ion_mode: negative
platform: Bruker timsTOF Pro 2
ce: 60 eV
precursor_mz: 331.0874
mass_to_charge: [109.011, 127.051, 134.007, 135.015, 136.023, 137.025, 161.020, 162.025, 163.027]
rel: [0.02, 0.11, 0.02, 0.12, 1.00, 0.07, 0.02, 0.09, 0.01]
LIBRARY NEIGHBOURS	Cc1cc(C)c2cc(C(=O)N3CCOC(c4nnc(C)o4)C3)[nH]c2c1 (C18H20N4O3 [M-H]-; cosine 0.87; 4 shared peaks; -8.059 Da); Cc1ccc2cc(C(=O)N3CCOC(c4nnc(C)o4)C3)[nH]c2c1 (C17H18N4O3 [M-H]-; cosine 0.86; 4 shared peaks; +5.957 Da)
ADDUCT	[M-H]-
CANDIDATE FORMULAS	C15H16N4O3S (+1.1 ppm), C12H20ClF3N2OS (+3.0 ppm), C10H17ClN8OS (+3.7 ppm), C14H21Cl2F3O (+7.6 ppm), C13H21ClF3O2P (+8.1 ppm); 80 CHNOPSFCl formulas within 10 ppm
FORMULA	C15H16N4O3S
SMILES	CC1(C)NC(=O)N(CC(=O)Nc2sc3c(c2C#N)CCC3)C1=O
